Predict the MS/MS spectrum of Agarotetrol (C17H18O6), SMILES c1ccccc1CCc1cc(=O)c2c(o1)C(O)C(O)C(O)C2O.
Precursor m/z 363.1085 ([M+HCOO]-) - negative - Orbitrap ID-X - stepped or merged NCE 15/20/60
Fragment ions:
{"ions": [[44.998, 100], [281.081, 5, "C17H13O4-"], [299.091, 5, "C17H15O5-"], [317.102, 39, "C17H17O6-"], [363.107, 4]]}
